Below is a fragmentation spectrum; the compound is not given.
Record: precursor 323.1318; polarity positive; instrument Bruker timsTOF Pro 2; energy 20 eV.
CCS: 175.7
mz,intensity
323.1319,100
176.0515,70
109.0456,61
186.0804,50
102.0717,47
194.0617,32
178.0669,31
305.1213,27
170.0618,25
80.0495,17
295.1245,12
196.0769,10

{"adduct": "[M+H]+", "formula": "C15H16F2N4O2", "smiles": "n1(Cc2cccc(F)c2)cc(C(=O)N2CC(F)CC2CO)nn1"}
